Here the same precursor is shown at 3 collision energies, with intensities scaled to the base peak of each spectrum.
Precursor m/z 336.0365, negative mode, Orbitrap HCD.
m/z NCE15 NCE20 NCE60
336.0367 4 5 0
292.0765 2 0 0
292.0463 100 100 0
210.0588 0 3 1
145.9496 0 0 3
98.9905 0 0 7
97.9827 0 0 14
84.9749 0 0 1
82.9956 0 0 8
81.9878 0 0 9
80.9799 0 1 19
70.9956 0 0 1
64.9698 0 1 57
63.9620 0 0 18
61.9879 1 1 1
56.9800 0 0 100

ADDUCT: [M-H]-
FRAGMENTS: 292.0463 C14H14NO2S2-; 97.9827 C4H2OS-; 80.9799 C4HS-; 64.9698 HO2S-; 63.9620 O2S-
FORMULA: C15H15NO4S2
SMILES: O=C(O)c1ccc(S(=O)(=O)N2CCCC2c2ccccc2)s1
